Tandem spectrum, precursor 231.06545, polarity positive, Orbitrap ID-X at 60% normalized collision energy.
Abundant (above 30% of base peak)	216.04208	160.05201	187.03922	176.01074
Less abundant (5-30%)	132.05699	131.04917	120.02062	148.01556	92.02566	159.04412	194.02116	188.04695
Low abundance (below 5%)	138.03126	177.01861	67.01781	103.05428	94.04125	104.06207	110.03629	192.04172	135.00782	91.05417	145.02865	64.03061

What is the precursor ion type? [M+H]+
Monoisotopic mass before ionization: 230.0579
Major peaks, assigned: 216.04208 C12H8O4+; 188.04695 C11H8O3+; 187.03922 C11H7O3+; 159.04412 C10H7O2+
Formula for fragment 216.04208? C12H8O4+
What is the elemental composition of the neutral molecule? C13H10O4
Classification: Organoheterocyclic compounds > Benzopyrans > 1-benzopyrans
Biosynthetic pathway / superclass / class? Polyketides > Chromanes
Resolved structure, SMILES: COc1c2ccoc2cc2oc(C)cc(=O)c12
Proposed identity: Visnagin
